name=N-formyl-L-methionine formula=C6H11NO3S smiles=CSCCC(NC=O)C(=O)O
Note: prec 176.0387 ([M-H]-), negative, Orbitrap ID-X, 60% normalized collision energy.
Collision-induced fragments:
46.9955 = 100, 70.0292 = 6, 98.0241 = 8
